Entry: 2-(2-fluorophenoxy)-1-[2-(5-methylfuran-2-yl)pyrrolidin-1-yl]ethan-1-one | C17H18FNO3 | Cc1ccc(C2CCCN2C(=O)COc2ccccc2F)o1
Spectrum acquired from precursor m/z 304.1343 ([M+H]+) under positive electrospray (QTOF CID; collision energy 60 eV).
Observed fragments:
[74.016,4%]
[75.024,8%]
[77.040,39%]
[79.055,23%]
[91.055,100%]
[95.030,49%]
[95.050,9%]
[97.046,26%]
[105.071,18%]
[107.086,4%]
[115.055,90%]
[117.071,22%]
[125.041,11%]
[133.065,3%]
[135.081,10%]
